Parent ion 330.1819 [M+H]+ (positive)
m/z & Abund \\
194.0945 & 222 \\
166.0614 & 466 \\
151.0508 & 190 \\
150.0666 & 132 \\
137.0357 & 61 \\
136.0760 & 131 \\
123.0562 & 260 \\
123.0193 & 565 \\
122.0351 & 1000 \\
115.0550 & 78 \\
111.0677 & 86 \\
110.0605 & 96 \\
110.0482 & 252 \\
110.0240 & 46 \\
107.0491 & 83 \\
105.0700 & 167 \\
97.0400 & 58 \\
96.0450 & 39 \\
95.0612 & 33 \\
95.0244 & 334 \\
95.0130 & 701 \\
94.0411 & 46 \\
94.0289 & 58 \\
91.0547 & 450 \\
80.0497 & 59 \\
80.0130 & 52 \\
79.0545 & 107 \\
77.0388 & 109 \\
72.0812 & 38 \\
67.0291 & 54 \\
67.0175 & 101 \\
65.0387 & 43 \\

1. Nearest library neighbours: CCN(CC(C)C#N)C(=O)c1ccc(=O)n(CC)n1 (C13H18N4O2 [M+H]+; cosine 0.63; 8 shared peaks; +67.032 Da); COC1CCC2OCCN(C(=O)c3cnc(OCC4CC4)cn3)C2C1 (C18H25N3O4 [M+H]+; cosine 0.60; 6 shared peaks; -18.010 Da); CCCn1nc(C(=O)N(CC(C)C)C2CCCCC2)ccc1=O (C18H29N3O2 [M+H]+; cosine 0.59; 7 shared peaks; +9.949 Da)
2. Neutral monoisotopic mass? 329.1739
3. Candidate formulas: C11H29ClN5O2P (-0.4 ppm), C10H25ClFN7O2 (+1.2 ppm), C18H23N3O3 (+2.1 ppm), C15H27N3O3S (-8.2 ppm), C11H28FN5OS2 (+8.2 ppm); 35 CHNOPSFCl formulas within 10 ppm
4. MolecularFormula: C18H23N3O3
5. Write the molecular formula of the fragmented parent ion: C18H24N3O3+
6. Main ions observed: 166.0614 C7H8N3O2+, 123.0193 C5H3N2O2+, 95.0130 C5H3O2+
7. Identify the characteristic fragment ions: 77.0388 = phenyl
8. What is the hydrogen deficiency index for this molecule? 9
9. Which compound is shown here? N,1-diethyl-N-[2-(2-methylphenoxy)ethyl]-6-oxo-1,6-dihydropyridazine-3-carboxamide
10. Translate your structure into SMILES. C(CN(CC)C(=O)c1ccc(=O)n(CC)n1)Oc1ccccc1C
11. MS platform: Bruker timsTOF Pro 2
12. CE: 60 eV
13. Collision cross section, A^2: 181.4
